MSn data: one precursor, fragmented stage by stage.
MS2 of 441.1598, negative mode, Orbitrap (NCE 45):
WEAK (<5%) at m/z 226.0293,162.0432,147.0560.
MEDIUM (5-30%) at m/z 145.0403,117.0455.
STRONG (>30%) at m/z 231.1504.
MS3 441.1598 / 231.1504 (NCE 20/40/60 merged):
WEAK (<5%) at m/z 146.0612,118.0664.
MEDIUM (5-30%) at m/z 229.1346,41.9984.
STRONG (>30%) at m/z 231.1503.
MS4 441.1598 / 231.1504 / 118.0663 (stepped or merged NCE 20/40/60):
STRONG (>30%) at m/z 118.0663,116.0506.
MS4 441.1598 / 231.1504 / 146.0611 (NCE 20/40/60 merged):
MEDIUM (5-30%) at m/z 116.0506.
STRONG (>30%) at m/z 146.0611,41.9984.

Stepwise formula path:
C22H25N4O4S-, minus C8H6N2O3S gives C14H19N2O-, minus C6H11NO gives C8H8N-
C22H25N4O4S-, minus C8H6N2O3S gives C14H19N2O-, minus C5H11N gives C9H8NO-
Fragmented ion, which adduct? [M-H]-
Which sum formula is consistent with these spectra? C22H26N4O4S
Annotated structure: Cc1cccc(CNC(=O)C2CCN(S(=O)(=O)c3ccc(-c4cc(C)[nH]n4)o3)CC2)c1
Identify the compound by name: 1-{[5-(3-METHYL-1H-PYRAZOL-5-YL)FURAN-2-YL]SULFONYL}-N-[(3-METHYLPHENYL)METHYL]PIPERIDINE-4-CARBOXAMIDE
